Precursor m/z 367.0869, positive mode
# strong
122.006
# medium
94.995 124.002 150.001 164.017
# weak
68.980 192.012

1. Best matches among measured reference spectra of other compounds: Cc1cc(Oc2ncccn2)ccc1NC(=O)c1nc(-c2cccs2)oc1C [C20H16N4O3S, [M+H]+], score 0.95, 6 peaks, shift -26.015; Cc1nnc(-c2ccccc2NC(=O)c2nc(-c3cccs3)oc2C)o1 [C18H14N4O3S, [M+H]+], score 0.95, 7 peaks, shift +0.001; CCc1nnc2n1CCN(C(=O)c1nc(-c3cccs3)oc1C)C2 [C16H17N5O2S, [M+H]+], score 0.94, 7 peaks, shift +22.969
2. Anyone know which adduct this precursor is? [M+H]+
3. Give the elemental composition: C18H14N4O3S
4. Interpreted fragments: 192.012 C9H6NO2S+; 164.017 C8H6NOS+; 150.001 C7H4NOS+; 122.006 C6H4NS+
5. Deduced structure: c1ccc(-c2nc(C(=O)Nc3cc(-c4nnco4)ccc3C)c(C)o2)s1
6. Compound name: 5-methyl-N-[2-methyl-5-(1,3,4-oxadiazol-2-yl)phenyl]-2-(thiophen-2-yl)-1,3-oxazole-4-carboxamide
7. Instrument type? Bruker timsTOF Pro 2
8. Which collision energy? 60 eV
9. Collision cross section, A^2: 191.9
